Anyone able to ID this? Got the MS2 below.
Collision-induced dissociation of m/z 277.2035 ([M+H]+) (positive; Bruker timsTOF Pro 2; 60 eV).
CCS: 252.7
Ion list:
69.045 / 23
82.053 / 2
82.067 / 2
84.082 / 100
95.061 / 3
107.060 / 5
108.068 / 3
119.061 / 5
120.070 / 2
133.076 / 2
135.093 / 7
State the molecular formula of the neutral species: C15H24N4O. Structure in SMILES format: O=C(NC1CCCCC1)N1CCCCC1c1ncc[nH]1.
